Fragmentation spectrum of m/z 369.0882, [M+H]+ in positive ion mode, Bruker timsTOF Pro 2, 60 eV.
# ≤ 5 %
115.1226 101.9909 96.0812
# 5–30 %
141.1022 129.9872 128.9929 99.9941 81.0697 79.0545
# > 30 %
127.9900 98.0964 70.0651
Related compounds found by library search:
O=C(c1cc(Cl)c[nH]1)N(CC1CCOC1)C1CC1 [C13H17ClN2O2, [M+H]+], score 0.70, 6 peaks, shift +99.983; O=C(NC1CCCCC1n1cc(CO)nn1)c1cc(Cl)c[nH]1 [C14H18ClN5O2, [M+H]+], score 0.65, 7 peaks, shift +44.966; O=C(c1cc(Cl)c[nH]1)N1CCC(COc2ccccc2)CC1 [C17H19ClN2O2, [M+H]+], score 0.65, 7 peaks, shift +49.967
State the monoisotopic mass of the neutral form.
368.0807
Which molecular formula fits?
C16H18Cl2N4O2
Calculated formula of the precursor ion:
C16H19Cl2N4O2+
Structure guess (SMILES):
O=C(NCCC1CCCN1C(=O)c1cc(Cl)c[nH]1)c1cc(Cl)c[nH]1
Which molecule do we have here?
4-chloro-N-{2-[1-(4-chloro-1H-pyrrole-2-carbonyl)pyrrolidin-2-yl]ethyl}-1H-pyrrole-2-carboxamide
